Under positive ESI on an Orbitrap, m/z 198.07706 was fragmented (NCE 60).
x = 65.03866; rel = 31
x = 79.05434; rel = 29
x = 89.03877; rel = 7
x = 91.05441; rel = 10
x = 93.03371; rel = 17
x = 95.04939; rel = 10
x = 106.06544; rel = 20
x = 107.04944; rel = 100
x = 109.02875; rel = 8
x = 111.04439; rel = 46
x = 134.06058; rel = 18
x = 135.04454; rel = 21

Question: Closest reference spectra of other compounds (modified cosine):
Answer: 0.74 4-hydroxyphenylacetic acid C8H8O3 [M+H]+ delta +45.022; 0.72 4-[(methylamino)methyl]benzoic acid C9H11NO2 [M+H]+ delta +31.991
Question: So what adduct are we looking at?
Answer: [M+H]+
Question: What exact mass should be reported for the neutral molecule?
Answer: 197.0688
Question: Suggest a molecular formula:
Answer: C9H11NO4
Question: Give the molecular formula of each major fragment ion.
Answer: 111.04439 C6H7O2+; 107.04944 C7H7O+; 65.03866 C5H5+
Question: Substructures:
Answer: carboxylic acid; phenol; primary amine; benzene ring
Question: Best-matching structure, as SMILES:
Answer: NC(Cc1ccc(O)c(O)c1)C(=O)O
Question: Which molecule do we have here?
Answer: Dl-dopa
Question: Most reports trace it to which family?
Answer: Fabaceae
